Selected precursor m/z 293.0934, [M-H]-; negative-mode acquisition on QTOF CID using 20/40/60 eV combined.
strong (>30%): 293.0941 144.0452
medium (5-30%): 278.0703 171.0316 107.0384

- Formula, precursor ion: C17H13N2O3-
- Annotate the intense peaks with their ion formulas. 278.0703 C16H10N2O3-, 144.0452 C9H6NO-, 107.0384 C6H5NO-
- Determine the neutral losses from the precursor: CH3 (a methyl radical) to 278.0703
- Anyone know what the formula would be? C17H14N2O3
- Sum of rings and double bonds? 12
- Best-matching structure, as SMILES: O(C)c1ccc(NC(=O)c2c[nH]c(=O)c3ccccc23)cc1
